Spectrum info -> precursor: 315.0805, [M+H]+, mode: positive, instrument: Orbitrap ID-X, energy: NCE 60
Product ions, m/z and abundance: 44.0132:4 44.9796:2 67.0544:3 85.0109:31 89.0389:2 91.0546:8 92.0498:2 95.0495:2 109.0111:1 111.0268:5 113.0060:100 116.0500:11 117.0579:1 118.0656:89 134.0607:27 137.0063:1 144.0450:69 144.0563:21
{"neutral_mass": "314.0725", "precursor_ion": "C16H15N2O3S+", "fragments": "144.0450 C9H6NO+; 118.0656 C8H8N+; 116.0500 C8H6N+; 111.0268 C6H7S+; 85.0109 C4H5S+", "formula": "C16H14N2O3S", "rdbe": "11", "groups": "carboxylic acid, amide, benzene ring, indole, thiophene", "smiles": "O=C(O)CC(NC(=O)c1ccc2cc[nH]c2c1)c1cccs1"}
